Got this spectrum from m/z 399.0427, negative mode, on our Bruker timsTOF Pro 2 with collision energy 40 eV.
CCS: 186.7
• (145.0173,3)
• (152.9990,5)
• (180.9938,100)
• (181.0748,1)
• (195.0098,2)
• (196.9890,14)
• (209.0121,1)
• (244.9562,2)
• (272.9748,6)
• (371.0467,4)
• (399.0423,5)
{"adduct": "[M-H]-", "neutral_mass": "400.0496", "formula": "C16H17ClN2O6S", "neutral_losses": "CO (carbon monoxide) to 371.0467", "rdbe": "9", "smiles": "COCCN(Cc1ccco1)S(=O)(=O)c1cc2c(cc1Cl)NC(=O)CO2"}
